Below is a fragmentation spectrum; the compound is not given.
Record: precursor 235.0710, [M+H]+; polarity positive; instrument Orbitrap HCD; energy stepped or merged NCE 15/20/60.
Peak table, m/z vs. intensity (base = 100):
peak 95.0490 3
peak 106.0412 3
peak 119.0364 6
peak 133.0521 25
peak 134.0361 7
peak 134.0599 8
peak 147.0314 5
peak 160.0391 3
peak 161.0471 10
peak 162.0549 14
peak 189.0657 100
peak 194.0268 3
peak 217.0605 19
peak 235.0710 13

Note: [M+H]+ assumed; M = 235.0710 - 1.0073 = 234.0637 Da.
How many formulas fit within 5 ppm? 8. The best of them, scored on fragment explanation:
C9H12F2N2OS -0.5 ppm, 31%
C11H10N2O4 -1.4 ppm, 98%
C6H11ClN6O2 +2.2 ppm, 13%
The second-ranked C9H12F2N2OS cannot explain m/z 189.0657, whereas C11H10N2O4 assigns it as C10H9N2O2+.
Fragment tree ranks C11H10N2O4 first (-1.4 ppm, RDBE 8).
Fragment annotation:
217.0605 C11H9N2O3+, loss of water (H2O)
189.0657 C10H9N2O2+, loss of formic acid (or H2O + CO) (CH2O2)
Fragment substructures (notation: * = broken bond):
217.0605 *C(=O)Cn1ncc2ccc(OC)cc2c1=O
189.0657 *Cn1ncc2ccc(OC)cc2c1=O
Our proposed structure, COc1ccc2cnn(CC(=O)O)c(=O)c2c1, matches the formula C11H10N2O4.
